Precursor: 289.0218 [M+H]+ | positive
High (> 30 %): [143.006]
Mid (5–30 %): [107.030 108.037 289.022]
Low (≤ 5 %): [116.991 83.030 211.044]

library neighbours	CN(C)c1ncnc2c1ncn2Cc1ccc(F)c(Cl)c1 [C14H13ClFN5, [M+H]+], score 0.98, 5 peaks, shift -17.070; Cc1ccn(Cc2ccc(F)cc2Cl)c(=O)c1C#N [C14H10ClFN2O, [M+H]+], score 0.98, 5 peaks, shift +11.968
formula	C11H10ClFN2O2S
smiles	c1cn(Cc2cc(Cl)ccc2F)c(S(C)(=O)=O)n1
instrument	Bruker timsTOF Pro 2
collision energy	20/40/60 eV combined
ccs	157.8
